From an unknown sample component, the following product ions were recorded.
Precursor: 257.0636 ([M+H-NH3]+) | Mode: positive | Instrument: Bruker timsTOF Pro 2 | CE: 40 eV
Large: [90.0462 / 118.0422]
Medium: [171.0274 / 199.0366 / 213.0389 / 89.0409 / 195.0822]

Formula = C15H15NO2S
Smiles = COc1ccc(SCc2cccc(C(N)=O)c2)cc1
